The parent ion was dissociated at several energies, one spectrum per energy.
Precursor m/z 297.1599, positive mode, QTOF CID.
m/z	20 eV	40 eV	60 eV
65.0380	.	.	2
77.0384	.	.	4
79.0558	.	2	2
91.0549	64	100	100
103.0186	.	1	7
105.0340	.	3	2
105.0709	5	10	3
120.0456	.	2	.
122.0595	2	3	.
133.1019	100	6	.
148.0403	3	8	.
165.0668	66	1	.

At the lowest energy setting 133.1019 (C10H13+) is the base peak; at the highest, 91.0549 (C7H7+) is.
adduct: [M+H]+
fragments: 165.0668 C8H9N2O2+, 133.1019 C10H13+, 91.0549 C7H7+
formula: C18H20N2O2
smiles: C(NC(=O)c1ccc(C(N)=O)cc1)(c1ccccc1)C(C)C
